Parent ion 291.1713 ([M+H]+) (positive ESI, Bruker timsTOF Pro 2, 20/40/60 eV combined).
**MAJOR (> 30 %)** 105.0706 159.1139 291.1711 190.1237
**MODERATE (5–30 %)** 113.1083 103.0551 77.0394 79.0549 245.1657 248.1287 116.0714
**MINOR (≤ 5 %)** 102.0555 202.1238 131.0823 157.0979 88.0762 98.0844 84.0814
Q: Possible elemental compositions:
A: C14H27O4P (-2.3 ppm), C16H22N2O3 (+3.4 ppm), C9H19FN8O2 (+8.7 ppm); 16 CHNOPSFCl formulas within 10 ppm
Q: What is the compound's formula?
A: C16H22N2O3
Q: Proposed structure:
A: c1ccc(C(C)C(=O)N2CCCN(CC(=O)O)CC2)cc1
Q: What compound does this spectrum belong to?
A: 2-[4-(2-phenylpropanoyl)-1,4-diazepan-1-yl]acetic acid
